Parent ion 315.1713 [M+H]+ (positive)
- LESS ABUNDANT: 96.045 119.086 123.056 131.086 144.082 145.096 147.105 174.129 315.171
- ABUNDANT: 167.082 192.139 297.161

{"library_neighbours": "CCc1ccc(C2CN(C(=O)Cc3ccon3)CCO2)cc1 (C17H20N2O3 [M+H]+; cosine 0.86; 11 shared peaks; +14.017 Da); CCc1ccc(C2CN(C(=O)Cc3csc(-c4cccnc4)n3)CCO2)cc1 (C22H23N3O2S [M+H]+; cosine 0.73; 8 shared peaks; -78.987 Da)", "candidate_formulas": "C18H22N2O3 (+3.1 ppm), C8H20F2N8O3 (+4.4 ppm), C13H20F2N6O (-8.4 ppm); 36 CHNOPSFCl formulas within 10 ppm", "formula": "C18H22N2O3", "smiles": "Cc1ccc(C2CN(C(=O)Cc3cc(C)on3)CCO2)c(C)c1", "instrument": "Bruker timsTOF Pro 2", "collision_energy": "stepped 20/40/60 eV", "ccs": "177.0"}
